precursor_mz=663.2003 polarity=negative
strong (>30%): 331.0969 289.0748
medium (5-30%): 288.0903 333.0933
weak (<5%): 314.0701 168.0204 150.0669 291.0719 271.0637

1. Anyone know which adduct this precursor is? [2M-H]-
2. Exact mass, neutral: 332.1040
3. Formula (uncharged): C16H17ClN4O2
4. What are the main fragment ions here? 331.0969 C16H16ClN4O2-, 314.0701 C16H13ClN3O2-, 288.0903 C15H15ClN3O-
5. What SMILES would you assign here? Cc1c(Cl)cccc1C(=O)N1CCC(c2cc(O)nc(N)n2)C1
6. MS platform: Bruker timsTOF Pro 2
7. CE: 60 eV
8. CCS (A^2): 278.9
